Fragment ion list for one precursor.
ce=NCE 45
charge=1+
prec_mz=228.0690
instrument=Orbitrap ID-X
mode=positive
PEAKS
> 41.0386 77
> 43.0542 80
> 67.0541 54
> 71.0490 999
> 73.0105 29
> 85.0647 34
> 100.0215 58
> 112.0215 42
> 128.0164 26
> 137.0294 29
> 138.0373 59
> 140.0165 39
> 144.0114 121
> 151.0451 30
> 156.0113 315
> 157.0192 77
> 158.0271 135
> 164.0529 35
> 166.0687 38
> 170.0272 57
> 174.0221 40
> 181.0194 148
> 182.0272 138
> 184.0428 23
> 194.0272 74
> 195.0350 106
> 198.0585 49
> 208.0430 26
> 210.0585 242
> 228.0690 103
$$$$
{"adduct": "[M+H]+", "neutral_mass": "227.0616", "precursor_ion": "C10H14NO3S+", "fragments": "210.0585 C10H12NO2S+; 156.0113 C6H6NO2S+; 71.0490 C4H7O+", "neutral_losses": "H2O (water) to 210.0585", "formula": "C10H13NO3S", "rdbe": "5", "groups": "carboxylic acid; thiazole", "smiles": "Cc1nc(C2CCCOC2)sc1C(=O)O"}
